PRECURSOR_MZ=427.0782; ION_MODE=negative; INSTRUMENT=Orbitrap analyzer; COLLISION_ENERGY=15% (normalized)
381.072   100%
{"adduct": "[M+HCOO]-", "neutral_mass": "382.0793", "formula": "C19H19BrN4", "smiles": "Brc1cccc(C2(CNC(c3cccnc3)c3ncc[nH]3)CC2)c1"}
